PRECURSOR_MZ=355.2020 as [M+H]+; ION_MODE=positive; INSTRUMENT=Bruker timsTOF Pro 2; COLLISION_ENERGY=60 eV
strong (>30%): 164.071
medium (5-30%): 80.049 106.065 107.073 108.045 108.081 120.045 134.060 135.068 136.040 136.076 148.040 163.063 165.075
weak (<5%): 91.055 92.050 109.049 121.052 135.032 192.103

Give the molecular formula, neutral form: C21H26N2O3
What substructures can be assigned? amide, phenol, aniline nitrogen, benzene ring, morpholine
Can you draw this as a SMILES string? C1CN(C(=O)c2ccc(N(CC)CC)cc2O)CC(c2ccccc2)O1
